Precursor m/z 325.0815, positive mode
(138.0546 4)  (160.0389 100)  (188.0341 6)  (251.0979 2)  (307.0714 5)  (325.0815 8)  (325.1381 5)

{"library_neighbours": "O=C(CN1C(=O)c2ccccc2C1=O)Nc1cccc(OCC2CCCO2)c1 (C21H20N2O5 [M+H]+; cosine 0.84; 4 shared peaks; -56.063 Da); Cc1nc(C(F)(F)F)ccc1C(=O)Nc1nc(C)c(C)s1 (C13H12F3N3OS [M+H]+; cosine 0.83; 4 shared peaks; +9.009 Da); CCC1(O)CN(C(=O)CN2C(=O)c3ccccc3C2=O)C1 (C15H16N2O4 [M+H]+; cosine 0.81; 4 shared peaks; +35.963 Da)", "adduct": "[M+H]+", "candidate_formulas": "C15H14F2N2O2S (-0.6 ppm), C17H12N2O5 (-1.2 ppm), C10H17F4O5P (-2.3 ppm); 43 CHNOPSFCl formulas within 5 ppm", "formula": "C17H12N2O5", "fragments": "307.0714 C17H11N2O4+; 188.0341 C10H6NO3+; 160.0389 C9H6NO2+; 138.0546 C7H8NO2+", "smiles": "O=C(CN1C(=O)c2ccccc2C1=O)Nc1ccc2c(c1)OCO2", "instrument": "Orbitrap ID-X", "collision_energy": "NCE 20"}
